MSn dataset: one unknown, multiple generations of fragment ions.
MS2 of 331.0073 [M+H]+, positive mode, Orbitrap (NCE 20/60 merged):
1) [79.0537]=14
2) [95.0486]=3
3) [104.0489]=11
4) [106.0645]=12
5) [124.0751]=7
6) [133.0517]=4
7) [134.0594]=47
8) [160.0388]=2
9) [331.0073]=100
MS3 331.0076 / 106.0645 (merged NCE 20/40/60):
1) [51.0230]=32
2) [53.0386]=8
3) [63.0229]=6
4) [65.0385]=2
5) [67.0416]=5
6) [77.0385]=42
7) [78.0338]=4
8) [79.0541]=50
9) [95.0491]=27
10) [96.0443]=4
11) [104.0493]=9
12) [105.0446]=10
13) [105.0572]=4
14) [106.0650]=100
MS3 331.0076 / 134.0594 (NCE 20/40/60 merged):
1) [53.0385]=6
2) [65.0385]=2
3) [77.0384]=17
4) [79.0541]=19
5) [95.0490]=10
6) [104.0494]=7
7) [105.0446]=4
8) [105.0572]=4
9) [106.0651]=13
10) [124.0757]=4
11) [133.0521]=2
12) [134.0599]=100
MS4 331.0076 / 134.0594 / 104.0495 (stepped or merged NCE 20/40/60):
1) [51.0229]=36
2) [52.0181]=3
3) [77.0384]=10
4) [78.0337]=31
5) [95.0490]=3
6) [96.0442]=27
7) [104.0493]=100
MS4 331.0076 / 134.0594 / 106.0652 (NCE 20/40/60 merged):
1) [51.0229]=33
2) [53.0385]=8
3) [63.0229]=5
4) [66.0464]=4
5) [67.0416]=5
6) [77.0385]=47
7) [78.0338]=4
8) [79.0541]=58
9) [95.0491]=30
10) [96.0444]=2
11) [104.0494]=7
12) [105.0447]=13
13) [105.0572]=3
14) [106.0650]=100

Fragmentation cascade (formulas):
C15H12BrN2O2+, minus C8H4BrNO2 gives C7H8N+
C15H12BrN2O2+, minus C7H4BrNO gives C8H8NO+, minus CH2O gives C7H6N+
C15H12BrN2O2+, minus C7H4BrNO gives C8H8NO+, minus CO gives C7H8N+
FORMULA: C15H11BrN2O2
SMILES: Cc1ccc2oc(C(=O)Nc3cccc(Br)c3)cc2n1
